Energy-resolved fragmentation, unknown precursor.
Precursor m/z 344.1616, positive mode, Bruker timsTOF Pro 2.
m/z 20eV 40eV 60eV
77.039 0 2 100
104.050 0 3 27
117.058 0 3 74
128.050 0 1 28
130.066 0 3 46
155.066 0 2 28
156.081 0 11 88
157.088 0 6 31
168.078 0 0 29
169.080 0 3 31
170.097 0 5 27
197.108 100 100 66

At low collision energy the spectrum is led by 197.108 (C13H13N2+); at high energy, 77.039 (C6H5+) takes over.
By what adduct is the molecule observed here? [M+H]+
Can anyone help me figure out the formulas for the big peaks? 197.108 C13H13N2+, 104.050 C7H6N+, 77.039 C6H5+
Which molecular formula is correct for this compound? C18H21N3O4
Which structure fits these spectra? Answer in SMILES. COC(=O)N(C)CC(=O)OCc1nn(-c2ccccc2)c2c1CCC2
